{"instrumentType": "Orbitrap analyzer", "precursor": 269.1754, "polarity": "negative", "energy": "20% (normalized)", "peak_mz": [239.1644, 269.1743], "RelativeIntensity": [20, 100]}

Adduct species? [M-H]-
So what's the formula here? C15H26O4
Can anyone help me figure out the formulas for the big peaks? 239.1644 C14H23O3-
What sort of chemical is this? Prenol lipids / Monoterpenoids
Elucidated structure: CC1CCC2C(C)(C)CC(C)(CO)C2(O)C1C(=O)O
